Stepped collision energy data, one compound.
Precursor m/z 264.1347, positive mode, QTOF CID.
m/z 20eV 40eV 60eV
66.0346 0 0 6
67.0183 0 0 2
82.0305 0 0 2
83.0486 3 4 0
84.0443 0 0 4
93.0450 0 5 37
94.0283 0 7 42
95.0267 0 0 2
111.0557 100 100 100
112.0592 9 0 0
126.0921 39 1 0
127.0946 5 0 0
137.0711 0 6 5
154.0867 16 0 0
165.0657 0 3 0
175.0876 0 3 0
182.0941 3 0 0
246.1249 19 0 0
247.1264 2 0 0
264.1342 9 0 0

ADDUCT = [M+H]+
FRAGMENTS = 246.1249 C13H16N3O2+; 154.0867 C8H12NO2+; 126.0921 C7H12NO+; 111.0557 C5H7N2O+; 94.0283 C5H4NO+; 93.0450 C5H5N2+
FORMULA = C13H17N3O3
SMILES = CC(NC(=O)C1CCC1)C(=O)Nc1ncccc1O
